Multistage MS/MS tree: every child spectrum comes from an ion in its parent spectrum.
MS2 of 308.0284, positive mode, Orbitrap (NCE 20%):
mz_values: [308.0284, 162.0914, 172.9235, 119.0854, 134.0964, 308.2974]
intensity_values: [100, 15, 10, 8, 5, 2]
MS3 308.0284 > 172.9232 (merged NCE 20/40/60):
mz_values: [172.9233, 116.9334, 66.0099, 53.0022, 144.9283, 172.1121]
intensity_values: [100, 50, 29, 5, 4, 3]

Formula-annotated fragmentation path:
C14H15BrNO2+ -(C9H13N)-> C5H2BrO2+
Question: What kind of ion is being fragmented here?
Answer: [M+H]+
Question: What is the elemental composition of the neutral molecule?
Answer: C14H14BrNO2
Question: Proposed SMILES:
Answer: Cc1cc(C)c(NC(=O)c2ccc(Br)o2)c(C)c1
Question: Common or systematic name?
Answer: 5-bromo-N-mesityl-2-furamide
